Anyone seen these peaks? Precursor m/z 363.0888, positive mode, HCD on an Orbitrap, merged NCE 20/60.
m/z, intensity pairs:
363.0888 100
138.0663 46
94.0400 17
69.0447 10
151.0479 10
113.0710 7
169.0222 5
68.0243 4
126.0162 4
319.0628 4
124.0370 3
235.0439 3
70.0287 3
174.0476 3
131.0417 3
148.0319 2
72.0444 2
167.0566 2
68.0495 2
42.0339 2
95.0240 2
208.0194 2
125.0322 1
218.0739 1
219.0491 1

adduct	[M+H]+
formula	C11H12F6N4O3
smiles	FC(F)(F)COc1nc(OCC(F)(F)F)nc(N2CCOCC2)n1
